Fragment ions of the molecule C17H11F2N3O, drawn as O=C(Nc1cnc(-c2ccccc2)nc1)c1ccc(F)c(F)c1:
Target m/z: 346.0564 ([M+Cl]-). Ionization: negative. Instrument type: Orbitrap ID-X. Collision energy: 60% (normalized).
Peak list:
**dominant** 113.0202 [C6H3F2-] 196.0507 [C11H6N3O-]
**intermediate** 41.9980 [CNO-] 93.0140 [C6H2F-] 282.0837 [C16H10F2N3-] 310.0790 [C17H10F2N3O-]
**minor** 180.0260 272.0621 [C17H7FN3-] 290.0728 [C17H9FN3O-]
